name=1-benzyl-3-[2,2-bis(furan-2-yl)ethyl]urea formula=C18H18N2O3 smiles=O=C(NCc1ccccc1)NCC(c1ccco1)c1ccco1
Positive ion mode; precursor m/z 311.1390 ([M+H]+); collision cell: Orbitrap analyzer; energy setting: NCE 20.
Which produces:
strong (>30%): 161.060 [C10H9O2+]
medium (5-30%): 91.054 [C7H7+] 110.060 [C6H8NO+] 149.060 [C9H9O2+] 151.087 [C8H11N2O+] 178.086 [C10H12NO2+] 311.136
weak (<5%): 73.040 [C2H5N2O+]
